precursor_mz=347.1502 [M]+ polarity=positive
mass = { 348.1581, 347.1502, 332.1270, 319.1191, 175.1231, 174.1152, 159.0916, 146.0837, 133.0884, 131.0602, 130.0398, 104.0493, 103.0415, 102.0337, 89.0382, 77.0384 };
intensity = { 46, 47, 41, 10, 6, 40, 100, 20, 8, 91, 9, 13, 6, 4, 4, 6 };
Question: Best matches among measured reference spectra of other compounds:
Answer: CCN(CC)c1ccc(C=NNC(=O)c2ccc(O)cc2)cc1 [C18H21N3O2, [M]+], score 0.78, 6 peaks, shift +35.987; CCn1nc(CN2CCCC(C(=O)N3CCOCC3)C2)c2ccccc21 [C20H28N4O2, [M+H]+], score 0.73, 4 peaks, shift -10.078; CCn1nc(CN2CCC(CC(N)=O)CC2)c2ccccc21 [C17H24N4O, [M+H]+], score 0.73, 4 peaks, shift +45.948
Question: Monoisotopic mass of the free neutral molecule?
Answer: 347.1513
Question: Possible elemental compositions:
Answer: C17H22ClN5O (-1.6 ppm), C18H17N7O (+3.7 ppm), C14H23ClFN5O2 (-4.8 ppm); 31 CHNOPSFCl formulas within 5 ppm
Question: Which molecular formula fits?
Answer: C17H22ClN5O
Question: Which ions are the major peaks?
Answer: 332.1270 C16H19ClN5O+; 174.1152 C11H14N2+; 159.0916 C10H11N2+; 146.0837 C9H10N2+; 131.0602 C8H7N2+
Question: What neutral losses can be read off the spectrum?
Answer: CH3 (a methyl radical) to 332.1270
Question: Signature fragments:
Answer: 77.0384 = phenyl
Question: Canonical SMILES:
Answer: CCN(CC)c1ccc(C=NNC(=O)c2c(Cl)c(C)nn2C)cc1
Question: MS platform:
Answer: Orbitrap ID-X, MSn scans merged into one pseudo-MS2
Question: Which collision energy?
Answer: stepped or merged NCE 20/30/40/60
